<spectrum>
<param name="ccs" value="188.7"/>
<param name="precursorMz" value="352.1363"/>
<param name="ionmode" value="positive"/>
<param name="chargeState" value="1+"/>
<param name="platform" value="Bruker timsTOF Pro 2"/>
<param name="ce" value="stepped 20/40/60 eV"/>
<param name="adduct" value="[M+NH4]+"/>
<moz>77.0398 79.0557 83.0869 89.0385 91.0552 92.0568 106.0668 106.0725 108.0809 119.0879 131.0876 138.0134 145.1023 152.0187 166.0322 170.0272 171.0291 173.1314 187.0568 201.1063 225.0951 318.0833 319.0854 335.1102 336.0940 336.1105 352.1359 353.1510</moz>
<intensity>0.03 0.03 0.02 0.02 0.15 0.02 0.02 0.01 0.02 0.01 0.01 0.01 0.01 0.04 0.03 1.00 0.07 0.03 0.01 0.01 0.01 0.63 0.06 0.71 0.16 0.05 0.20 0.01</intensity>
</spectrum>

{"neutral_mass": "334.1021", "precursor_ion": "C13H26N3O4S2+", "fragments": "335.1102 C13H23N2O4S2+; 318.0833 C13H20NO4S2+; 170.0272 C7H8NO2S+", "neutral_losses": "H3N (ammonia from the adduct) to 335.1102", "diagnostic_ions": "91.0552 = benzyl/tropylium, 77.0398 = phenyl", "formula": "C13H22N2O4S2", "rdbe": "4", "groups": "sulfonamide, benzene ring", "smiles": "CC(C)(C)CCS(=O)(=O)NCc1cccc(S(N)(=O)=O)c1"}
